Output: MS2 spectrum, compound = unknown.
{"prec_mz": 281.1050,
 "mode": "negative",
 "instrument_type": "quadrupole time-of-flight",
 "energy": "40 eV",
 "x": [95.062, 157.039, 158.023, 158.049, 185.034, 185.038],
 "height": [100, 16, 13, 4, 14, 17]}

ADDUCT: [M-H]-
FORMULA: C15H14N4O2
SMILES: n1c(C)cc(C(=O)Nc2cccc(-c3ncco3)c2)n1C
